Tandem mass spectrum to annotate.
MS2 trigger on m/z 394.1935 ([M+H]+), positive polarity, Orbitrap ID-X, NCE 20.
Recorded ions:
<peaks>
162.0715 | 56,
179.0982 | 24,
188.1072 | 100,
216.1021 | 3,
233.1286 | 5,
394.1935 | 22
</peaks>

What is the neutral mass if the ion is [M+H]+? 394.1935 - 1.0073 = 393.1862 Da.
formula_candidates=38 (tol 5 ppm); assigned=C23H24FN3O2; error=+2.5 ppm; rdbe=13
Interpretation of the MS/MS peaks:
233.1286 C13H17N2O2+, loss of C10H8FN
188.1072 C12H14NO+, loss of C11H11FN2O
179.0982 C10H12FN2+, loss of C13H13NO2
162.0715 C10H9FN+, loss of C13H16N2O2
Substructures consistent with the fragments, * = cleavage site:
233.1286 *NC(=O)Cc1cn(CCOC)c2ccccc12
188.1072 *Cc1cn(CCOC)c2ccccc12
179.0982 *NCCc1c[nH]c2ccc(F)cc12
162.0715 *CCc1c[nH]c2ccc(F)cc12
With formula C23H24FN3O2, the structure that explains the spectrum is COCCn1cc(CC(=O)NCCc2c[nH]c3ccc(F)cc23)c2ccccc21.
